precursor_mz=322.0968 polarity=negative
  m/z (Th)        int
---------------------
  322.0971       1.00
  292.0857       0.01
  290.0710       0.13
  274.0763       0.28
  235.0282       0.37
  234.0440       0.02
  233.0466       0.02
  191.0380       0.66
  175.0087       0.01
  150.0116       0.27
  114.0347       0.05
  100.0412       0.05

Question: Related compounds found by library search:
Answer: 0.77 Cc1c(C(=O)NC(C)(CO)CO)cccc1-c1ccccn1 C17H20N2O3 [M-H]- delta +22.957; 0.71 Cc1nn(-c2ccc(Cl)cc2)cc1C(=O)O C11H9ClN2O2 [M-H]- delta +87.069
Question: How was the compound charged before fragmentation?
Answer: [M-H]-
Question: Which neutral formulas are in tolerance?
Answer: C7H20Cl2FN7O2 (+0.4 ppm), C15H18ClN3O3 (+1.3 ppm), C16H13F4N3 (-1.5 ppm); 55 CHNOPSFCl formulas within 10 ppm
Question: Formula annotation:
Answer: C15H18ClN3O3
Question: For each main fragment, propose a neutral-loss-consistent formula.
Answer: 290.0710 C14H13ClN3O2-; 274.0763 C14H13ClN3O-; 191.0380 C10H8ClN2-; 100.0412 C4H6NO2-
Question: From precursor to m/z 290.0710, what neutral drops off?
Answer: CH4O
Question: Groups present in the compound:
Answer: amide, alcohol, benzene ring, pyrazole, aryl chloride
Question: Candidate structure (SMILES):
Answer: Cc1nn(-c2ccc(Cl)cc2)cc1C(=O)NC(C)(CO)CO
Question: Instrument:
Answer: Bruker timsTOF Pro 2
Question: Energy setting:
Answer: stepped 20/40/60 eV
Question: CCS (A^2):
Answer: 180.8
